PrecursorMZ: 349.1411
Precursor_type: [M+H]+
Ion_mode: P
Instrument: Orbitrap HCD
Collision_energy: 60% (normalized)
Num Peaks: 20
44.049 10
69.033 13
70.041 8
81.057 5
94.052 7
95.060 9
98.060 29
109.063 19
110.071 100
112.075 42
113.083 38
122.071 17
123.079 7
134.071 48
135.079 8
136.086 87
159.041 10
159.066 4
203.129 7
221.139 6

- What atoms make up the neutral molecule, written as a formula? C17H21ClN4O2
- Substructures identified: amide; benzene ring; aryl chloride
- Elucidated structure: C(C)(C)(Oc1ccc(Cl)cc1)C(=O)NCCNc1ccc(C)nn1
